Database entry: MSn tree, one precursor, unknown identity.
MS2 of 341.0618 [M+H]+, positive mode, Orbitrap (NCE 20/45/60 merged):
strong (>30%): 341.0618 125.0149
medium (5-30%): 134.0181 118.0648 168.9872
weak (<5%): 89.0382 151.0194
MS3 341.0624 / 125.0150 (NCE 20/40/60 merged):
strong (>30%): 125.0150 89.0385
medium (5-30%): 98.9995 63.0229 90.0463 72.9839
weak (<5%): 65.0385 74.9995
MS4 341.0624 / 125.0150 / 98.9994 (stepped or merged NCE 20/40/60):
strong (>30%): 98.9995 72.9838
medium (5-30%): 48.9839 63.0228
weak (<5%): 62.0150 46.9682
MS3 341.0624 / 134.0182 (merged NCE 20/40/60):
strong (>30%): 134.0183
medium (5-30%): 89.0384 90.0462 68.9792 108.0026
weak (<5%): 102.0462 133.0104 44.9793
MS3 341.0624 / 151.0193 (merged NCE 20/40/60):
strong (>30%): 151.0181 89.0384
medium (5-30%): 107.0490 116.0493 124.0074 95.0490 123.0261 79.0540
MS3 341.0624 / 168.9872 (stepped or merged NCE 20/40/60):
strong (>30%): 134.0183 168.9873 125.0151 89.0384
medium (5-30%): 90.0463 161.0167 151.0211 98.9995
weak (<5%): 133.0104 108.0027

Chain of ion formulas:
C17H14ClN4S+, minus C10H8N4S gives C7H6Cl+, minus C2H2 gives C5H4Cl+
formula	C17H13ClN4S
smiles	Cc1ccc(-c2nnc3sc(Cc4cccc(Cl)c4)nn23)cc1
name	6-(3-chlorobenzyl)-3-(4-methylphenyl)[1,2,4]triazolo[3,4-b][1,3,4]thiadiazole
